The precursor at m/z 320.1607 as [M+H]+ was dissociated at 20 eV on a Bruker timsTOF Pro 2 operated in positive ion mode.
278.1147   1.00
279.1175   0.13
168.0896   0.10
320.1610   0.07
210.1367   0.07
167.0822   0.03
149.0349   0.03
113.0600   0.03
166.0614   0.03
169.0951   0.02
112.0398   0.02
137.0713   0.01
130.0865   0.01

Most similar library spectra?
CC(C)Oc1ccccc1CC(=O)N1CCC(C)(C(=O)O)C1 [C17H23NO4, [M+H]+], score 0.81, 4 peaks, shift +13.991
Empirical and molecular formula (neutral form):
C16H21N3O4
Assign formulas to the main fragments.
278.1147 C13H16N3O4+; 168.0896 C8H12N2O2+; 167.0822 C8H11N2O2+; 149.0349 C7H5N2O2+
What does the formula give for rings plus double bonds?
8
Tentative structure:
CC(C)Oc1ncccc1OCc1nnc(C2CCCOC2)o1
